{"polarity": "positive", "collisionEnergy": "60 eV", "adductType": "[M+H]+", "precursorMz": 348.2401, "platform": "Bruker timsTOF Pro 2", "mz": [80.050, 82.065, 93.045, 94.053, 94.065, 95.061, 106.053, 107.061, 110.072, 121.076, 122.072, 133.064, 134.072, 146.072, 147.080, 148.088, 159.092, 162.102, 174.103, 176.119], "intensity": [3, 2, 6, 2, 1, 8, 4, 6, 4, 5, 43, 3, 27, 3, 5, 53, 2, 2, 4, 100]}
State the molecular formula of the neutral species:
C18H29N5O2
Name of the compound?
3-{methyl[1-(6-methylpyridazin-3-yl)piperidin-3-yl]amino}-1-(morpholin-4-yl)propan-1-one
Compound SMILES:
Cc1ccc(N2CCCC(N(C)CCC(=O)N3CCOCC3)C2)nn1
